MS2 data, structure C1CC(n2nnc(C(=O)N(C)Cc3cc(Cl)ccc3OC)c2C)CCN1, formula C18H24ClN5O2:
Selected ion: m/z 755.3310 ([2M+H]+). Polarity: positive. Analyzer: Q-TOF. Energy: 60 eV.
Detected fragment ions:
m/z (Th)	Height	Annotation
155.0264	100	C8H8ClO+
82.0655	24	C5H8N+
84.0809	16	C5H10N+
136.0762	13	C8H10NO+
165.1033	8
153.1387	7
125.0156	7	C7H6Cl+
224.0480	4
CCS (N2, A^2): 273.2
